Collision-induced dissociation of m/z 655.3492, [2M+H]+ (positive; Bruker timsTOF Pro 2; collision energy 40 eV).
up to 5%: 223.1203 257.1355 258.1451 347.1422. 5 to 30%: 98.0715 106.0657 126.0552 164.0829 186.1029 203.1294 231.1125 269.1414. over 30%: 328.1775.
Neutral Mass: 327.1695
Formula: C17H21N5O2
Smiles: CC(=O)N1CC(C(=O)NC(c2ccccc2)c2nnc(C)n2C)C1
